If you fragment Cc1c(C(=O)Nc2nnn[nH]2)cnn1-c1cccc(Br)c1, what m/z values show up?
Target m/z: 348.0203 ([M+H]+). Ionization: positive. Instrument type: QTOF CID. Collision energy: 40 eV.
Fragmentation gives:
262.9816 999
237.0016 92
197.9743 83
195.9764 55
184.0638 206
158.0841 88
156.0687 201
155.0606 76
154.9501 37
131.0733 27
130.0654 24
129.0577 37
117.0568 21
CCS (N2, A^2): 175.2
